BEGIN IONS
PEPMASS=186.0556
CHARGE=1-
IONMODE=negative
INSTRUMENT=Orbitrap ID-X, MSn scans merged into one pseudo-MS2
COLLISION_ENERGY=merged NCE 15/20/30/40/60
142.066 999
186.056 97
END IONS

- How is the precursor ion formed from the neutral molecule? [M-H]-
- exact_mass_neutral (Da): 187.0633
- What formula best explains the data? C11H9NO2
- Annotated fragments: 142.066 C10H8N-
- Key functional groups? carboxylic acid, benzene ring, pyridine
- Predicted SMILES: Cc1nc2ccccc2cc1C(=O)O
- Compound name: 2-Methylquinoline-3-carboxylic acid
